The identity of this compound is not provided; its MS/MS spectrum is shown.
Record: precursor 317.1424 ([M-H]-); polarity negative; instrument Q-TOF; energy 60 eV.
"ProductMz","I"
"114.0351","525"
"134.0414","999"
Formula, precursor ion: C16H18FN4O2-. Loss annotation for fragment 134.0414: C8H13N3O2. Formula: C16H19FN4O2. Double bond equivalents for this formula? 9. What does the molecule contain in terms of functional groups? amide; tertiary amine; benzene ring; indole; piperidine; aryl fluoride. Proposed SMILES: NC(=O)CN1CCC(NC(=O)c2cc3c(F)cccc3[nH]2)CC1.
